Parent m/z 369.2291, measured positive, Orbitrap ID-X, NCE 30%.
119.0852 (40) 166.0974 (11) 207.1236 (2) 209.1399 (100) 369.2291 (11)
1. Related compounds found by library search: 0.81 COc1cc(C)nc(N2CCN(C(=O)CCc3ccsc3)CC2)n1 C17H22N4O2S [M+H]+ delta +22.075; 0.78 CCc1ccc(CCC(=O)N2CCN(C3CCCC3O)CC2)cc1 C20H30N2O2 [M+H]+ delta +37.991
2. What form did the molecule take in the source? [M+H]+
3. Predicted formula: C21H28N4O2
4. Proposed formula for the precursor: C21H29N4O2+
5. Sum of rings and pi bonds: 10
6. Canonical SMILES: O(C)c1cc(C)nc(N2CCN(C(=O)CC(C)(C)c3ccccc3)CC2)n1
